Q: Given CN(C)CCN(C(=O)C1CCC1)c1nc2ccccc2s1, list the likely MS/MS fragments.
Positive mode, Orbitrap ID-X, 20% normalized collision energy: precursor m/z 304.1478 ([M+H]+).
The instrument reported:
m/z 55.054/3 <C4H7+> | 72.081/12 <C4H10N+> | 177.048/22 <C9H9N2S+> | 222.106/42 <C11H16N3S+> | 259.090/100 <C14H15N2OS+> | 304.148/45 <C16H22N3OS+>.
